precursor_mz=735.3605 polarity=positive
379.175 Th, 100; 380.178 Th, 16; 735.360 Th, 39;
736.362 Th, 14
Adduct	[2M+Na]+
Formula	C19H24N4O3
Rdbe	10
Instrument	Bruker timsTOF Pro 2
Collision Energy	20 eV
Ccs	273.2
